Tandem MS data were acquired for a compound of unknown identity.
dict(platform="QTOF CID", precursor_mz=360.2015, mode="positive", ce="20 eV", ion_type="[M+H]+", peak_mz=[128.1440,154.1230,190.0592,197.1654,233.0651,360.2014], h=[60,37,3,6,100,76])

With [M+H]+ as the ion type, we get M = 360.2015 - 1.0073 = 359.1942.
Of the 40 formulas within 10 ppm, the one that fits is C16H24F3N5O (+2.6 ppm, RDBE 6).
Fragment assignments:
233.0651 C8H8F3N4O+, loss of C8H17N
197.1654 C11H21N2O+, loss of C5H4F3N3
154.1230 C9H16NO+, loss of C7H9F3N4
128.1440 C8H18N+, loss of C8H7F3N4O
The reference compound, C1CN(C(=O)NCCNc2nccc(C(F)(F)F)n2)CCCC1(C)C, has the formula C16H24F3N5O.
